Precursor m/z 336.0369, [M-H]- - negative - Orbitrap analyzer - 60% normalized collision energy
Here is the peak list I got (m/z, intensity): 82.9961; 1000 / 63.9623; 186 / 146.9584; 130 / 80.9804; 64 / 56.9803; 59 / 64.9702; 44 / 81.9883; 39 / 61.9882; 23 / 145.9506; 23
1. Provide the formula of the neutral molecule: C15H15NO4S2
2. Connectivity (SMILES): O=C(O)c1cc(S(=O)(=O)N(Cc2ccccc2)C2CC2)cs1
